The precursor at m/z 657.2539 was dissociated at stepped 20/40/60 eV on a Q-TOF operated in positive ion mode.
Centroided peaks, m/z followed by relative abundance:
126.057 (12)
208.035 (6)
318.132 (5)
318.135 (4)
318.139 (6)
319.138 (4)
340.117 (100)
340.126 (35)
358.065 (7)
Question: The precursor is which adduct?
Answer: [2M+Na]+
Question: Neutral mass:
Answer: 317.1310
Question: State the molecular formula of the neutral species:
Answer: C15H19N5OS
